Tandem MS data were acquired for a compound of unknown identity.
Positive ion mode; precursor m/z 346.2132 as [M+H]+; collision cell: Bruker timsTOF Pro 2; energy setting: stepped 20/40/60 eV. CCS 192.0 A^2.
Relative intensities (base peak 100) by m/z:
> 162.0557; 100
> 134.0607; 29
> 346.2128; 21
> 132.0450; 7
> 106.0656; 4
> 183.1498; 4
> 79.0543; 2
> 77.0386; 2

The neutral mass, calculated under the [M+H]+ assumption, is 346.2132 - 1.0073 = 345.2059 Da.
Mass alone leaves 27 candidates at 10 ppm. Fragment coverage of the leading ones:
C12H27N9OS 0.0 ppm, 28%
C19H27N3O3 +2.0 ppm, 100%
C24H27NO -9.7 ppm, 31%
C15H23N9O +9.8 ppm, 33%
m/z 162.0557 fits C9H8NO2+ from C19H27N3O3 but has no sub-formula in C15H23N9O.
Assigned: C19H27N3O3; ppm error +2.0; rings + double bonds 8.
Fragments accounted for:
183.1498 C10H19N2O+, loss of C9H9NO2
162.0557 C9H8NO2+, loss of C10H20N2O
134.0607 C8H8NO+, loss of C11H20N2O2
132.0450 C8H6NO+, loss of C11H22N2O2
106.0656 C7H8N+, loss of C12H20N2O3
The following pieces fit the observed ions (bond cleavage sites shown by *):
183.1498 *N1CCN(C2CCOCC2)CC1C
162.0557 *Cc1ccc2c(c1)NC(=O)CO2
Everything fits c12ccc(CN3CCN(C4CCOCC4)CC3C)cc1NC(=O)CO2, a C19H27N3O3 molecule.
